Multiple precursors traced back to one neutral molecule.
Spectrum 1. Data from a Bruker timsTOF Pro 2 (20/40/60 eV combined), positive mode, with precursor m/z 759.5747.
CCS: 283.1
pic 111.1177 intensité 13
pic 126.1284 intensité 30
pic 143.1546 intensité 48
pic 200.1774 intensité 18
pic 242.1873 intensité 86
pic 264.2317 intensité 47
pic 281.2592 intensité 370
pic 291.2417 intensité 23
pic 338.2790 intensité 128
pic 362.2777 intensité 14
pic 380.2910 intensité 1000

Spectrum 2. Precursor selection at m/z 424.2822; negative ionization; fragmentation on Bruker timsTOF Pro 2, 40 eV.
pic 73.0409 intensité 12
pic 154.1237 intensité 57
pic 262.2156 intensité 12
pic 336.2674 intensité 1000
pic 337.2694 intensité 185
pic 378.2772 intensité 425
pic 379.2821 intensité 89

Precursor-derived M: 379.2837 from 759.5747 as [2M+H]+, 379.2840 from 424.2822 as [M+HCOO]-.
Formula: C21H37N3O3
Fragments: from the [M+HCOO]- precursor, 378.2772 C21H36N3O3-, 336.2674 C19H34N3O2-, 154.1237 C9H16NO-
Name: 3-tert-butyl-N-{[(1r,4r)-4-[(2-acetamidoacetamido)methyl]cyclohexyl]methyl}cyclobutane-1-carboxamide
Smiles: CC(=O)NCC(=O)NCC1CCC(CNC(=O)C2CC(C(C)(C)C)C2)CC1
